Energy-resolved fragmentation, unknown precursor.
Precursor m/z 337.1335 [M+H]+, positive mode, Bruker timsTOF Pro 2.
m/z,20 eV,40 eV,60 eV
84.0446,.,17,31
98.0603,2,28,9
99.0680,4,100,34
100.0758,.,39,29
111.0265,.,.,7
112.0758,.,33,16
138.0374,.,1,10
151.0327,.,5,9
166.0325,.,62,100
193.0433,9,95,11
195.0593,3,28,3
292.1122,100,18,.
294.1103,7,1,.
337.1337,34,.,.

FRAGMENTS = 292.1122 C14H18N3O2S+, 195.0593 C9H11N2OS+, 193.0433 C9H9N2OS+, 112.0758 C6H10NO+, 100.0758 C5H10NO+, 98.0603 C5H8NO+, 84.0446 C4H6NO+
FORMULA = C15H20N4O3S
SMILES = c1(C)sc2nc(CN3CCOC(C)C3C(N)=O)[nH]c(=O)c2c1C
